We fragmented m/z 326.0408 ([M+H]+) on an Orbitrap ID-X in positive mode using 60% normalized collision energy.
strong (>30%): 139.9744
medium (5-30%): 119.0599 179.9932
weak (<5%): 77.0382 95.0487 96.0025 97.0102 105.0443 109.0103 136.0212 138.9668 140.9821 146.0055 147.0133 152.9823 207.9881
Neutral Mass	325.0344
Formula	C16H11N3OS2
Fragments	179.9932 C8H6NS2+; 119.0599 C7H7N2+
Smiles	c1ccccc1-c1noc(Cc2nc(-c3cccs3)cs2)n1
